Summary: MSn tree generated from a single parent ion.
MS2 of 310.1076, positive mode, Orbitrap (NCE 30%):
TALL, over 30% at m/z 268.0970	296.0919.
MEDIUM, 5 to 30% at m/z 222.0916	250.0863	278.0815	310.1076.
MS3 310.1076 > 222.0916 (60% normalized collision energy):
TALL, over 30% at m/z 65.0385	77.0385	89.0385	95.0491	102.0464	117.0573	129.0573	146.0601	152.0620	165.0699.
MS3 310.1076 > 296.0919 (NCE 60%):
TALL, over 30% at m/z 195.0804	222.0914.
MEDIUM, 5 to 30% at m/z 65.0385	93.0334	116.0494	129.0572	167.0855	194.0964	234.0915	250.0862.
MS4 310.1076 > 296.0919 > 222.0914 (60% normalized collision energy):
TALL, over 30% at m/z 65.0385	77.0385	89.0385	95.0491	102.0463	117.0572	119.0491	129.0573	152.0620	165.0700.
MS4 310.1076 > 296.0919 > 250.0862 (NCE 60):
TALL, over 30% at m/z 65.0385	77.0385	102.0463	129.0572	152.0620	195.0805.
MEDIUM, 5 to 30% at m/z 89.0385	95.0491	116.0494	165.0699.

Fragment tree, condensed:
C18H16NO4+ -(C3H4O3)-> C15H12NO+
C18H16NO4+ -(CH2)-> C17H14NO4+ -(C2H2O3)-> C15H12NO+
C18H16NO4+ -(CH2)-> C17H14NO4+ -(CH2O2)-> C16H12NO2+
1. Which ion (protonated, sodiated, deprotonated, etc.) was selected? [M+H]+
2. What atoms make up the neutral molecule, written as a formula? C18H15NO4
3. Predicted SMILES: COC(=O)c1nc(C)c2cc(Oc3ccccc3)ccc2c1O
